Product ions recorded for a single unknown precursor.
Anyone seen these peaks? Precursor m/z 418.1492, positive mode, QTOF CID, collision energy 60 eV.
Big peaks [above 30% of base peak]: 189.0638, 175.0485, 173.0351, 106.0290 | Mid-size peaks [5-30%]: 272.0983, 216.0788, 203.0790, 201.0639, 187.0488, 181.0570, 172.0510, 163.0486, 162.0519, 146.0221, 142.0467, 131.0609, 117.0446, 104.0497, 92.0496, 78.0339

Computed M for [M+H]+: 418.1492 - 1.0073 = 417.1419
Accurate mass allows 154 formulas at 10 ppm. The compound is C20H18F3N5O2 (+1.6 ppm, 13 rings plus double bonds).
Reading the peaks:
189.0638 C8H8F3N2+, loss of C12H11N3O2
175.0485 C7H6F3N2+, loss of C13H13N3O2
173.0351 C9H5N2O2+, loss of C11H14F3N3
146.0221 C6H3F3N+, loss of C14H16N4O2
106.0290 C6H4NO+, loss of C14H15F3N4O
Compound: c1(-c2cc(C(=O)N3CCCN(c4ccc(C(F)(F)F)cn4)CC3)no2)cccnc1; Formula: C20H18F3N5O2
Isomers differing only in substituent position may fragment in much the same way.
